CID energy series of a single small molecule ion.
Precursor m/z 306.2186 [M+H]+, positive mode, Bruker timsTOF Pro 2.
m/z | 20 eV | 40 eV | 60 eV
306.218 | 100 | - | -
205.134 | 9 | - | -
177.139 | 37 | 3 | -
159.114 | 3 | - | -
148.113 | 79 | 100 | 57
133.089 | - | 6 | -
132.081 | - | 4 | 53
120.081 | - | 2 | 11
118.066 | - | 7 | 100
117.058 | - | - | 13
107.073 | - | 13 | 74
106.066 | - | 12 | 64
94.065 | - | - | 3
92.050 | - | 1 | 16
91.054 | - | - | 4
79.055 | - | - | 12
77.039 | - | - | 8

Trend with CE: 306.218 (C17H28N3O2+) dominant early, 118.066 (C8H8N+) dominant late.
Fragments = 177.139 C11H17N2+; 148.113 C10H14N+; 132.081 C9H10N+; 120.081 C8H10N+; 118.066 C8H8N+; 117.058 C8H7N+; 107.073 C7H9N+; 106.066 C7H8N+
Formula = C17H27N3O2
Smiles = Cc1cccnc1C(NCC(=O)NC1CCOCC1)C(C)C
